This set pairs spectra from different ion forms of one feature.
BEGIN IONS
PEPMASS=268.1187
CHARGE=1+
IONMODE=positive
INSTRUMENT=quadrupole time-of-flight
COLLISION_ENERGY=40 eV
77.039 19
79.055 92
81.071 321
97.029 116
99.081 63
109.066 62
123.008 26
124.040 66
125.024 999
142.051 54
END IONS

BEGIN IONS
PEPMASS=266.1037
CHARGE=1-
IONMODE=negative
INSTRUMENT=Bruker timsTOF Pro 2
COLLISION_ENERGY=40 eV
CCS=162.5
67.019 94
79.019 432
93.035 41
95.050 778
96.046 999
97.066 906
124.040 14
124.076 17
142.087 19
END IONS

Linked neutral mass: 267.1114 from 268.1187 as [M+H]+; 267.1110 from 266.1037 as [M-H]-
- Suggest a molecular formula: C13H17NO5
- Label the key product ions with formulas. from the [M+H]+ precursor, 125.024 C6H5O3+; 124.040 C6H6NO2+; 97.029 C5H5O2+; 81.071 C6H9+; 79.055 C6H7+
- Compound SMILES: O=C(O)c1occc1CNC(=O)C1(O)CCCCC1
